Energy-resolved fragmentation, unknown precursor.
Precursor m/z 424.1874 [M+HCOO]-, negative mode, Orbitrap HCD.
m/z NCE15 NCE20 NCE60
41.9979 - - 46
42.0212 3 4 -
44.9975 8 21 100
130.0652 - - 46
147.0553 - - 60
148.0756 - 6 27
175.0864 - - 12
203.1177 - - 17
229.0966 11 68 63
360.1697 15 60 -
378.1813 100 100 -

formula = C22H25N3O3
smiles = O=C(NCc1cccc(NC(=O)C2CCC2)c1)NC1c2ccccc2CC1O
